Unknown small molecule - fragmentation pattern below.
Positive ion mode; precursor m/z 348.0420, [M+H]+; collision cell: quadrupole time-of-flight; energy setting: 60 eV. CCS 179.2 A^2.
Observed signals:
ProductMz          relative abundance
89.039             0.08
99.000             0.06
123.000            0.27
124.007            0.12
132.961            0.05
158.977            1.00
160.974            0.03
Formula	C15H11Cl2N5O
Smiles	N#CCCn1cnc2c(cnn2Cc2ccc(Cl)cc2Cl)c1=O
